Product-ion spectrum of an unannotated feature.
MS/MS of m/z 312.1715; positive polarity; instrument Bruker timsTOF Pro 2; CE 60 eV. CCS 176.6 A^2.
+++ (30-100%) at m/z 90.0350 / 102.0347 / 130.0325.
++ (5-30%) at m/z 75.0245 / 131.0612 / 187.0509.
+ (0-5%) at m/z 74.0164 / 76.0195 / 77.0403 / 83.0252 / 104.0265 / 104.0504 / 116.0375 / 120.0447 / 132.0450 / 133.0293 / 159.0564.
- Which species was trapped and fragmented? [M+H]+
- Neutral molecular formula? C18H21N3O2
- Compound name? 2-(3-methyl-1,2,4-oxadiazol-5-yl)-N-{spiro[2.5]octan-1-yl}benzamide
- Annotated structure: Cc1noc(-c2ccccc2C(=O)NC2CC23CCCCC3)n1
